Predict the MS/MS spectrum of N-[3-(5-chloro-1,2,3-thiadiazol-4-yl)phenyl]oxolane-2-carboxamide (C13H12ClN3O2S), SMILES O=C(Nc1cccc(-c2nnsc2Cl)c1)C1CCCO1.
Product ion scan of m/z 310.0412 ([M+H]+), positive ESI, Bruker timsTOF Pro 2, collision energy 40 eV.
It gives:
  71.050  0.766
  81.034  0.056
  96.044  0.048
  105.058  0.039
  113.106  0.314
  123.002  0.167
  132.004  0.173
  148.023  0.159
  149.030  1.000
  151.022  0.117
  160.021  0.044
  161.031  0.068
  166.973  0.824
  169.052  0.049
  173.085  0.049
  183.999  0.291
  193.983  0.104
  221.980  0.086
  236.031  0.066
